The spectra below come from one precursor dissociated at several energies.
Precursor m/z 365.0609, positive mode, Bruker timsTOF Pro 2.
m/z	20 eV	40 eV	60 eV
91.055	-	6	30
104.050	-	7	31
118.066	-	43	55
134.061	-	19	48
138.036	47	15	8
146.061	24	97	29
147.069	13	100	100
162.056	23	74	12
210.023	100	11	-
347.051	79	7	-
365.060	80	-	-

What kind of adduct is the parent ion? [M+H]+. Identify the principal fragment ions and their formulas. 347.051 C16H12FN2O4S+; 138.036 C7H5FNO+. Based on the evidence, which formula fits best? C16H13FN2O5S. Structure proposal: O=C1CCc2cc(S(=O)(=O)Nc3cc(C(=O)O)ccc3F)ccc2N1.
